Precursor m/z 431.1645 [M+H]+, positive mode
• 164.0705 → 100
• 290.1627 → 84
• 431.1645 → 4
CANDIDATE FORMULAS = C17H29F2O8P (+1.0 ppm), C22H26N2O5S (+2.3 ppm), C18H26N2O10 (-3.5 ppm), C24H24F2O5 (-4.5 ppm); 102 CHNOPSFCl formulas within 5 ppm
FORMULA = C22H26N2O5S
FRAGMENTS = 290.1627 C16H22N2O3+, 164.0705 C9H10NO2+
SMILES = c1cccc(S(=O)(=O)N(CC(=O)N2CCCCCC2)c2ccc3c(c2)OCCO3)c1
INSTRUMENT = Orbitrap ID-X
COLLISION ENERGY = stepped or merged NCE 15/20/60
